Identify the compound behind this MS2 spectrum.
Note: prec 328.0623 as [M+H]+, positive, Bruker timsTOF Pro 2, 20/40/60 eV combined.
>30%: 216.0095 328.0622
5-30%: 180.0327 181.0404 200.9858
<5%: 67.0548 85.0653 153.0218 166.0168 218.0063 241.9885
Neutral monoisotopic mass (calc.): 327.0541. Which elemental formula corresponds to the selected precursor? C14H16Cl2N3O2+. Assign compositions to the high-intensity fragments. 216.0095 C8H8Cl2N3+, 200.9858 C10H2ClN2O+, 180.0327 C8H7ClN3+, 85.0653 C5H9O+. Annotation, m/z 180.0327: C8H7ClN3+. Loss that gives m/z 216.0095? C6H8O2. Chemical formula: C14H15Cl2N3O2. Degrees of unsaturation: 8. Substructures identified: amide, benzene ring, imidazole, aryl chloride. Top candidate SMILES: Cn1c(NC(=O)C2CCOCC2)nc2cc(Cl)c(Cl)cc21.
